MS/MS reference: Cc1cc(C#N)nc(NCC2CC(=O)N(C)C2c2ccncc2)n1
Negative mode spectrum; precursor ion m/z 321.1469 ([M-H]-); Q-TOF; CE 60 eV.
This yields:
106.041:999[C5H4N3-] 116.050:45[C8H6N-] 118.066:58[C8H8N-] 133.051:479[C6H5N4-] 158.048:99
CCS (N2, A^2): 180.4
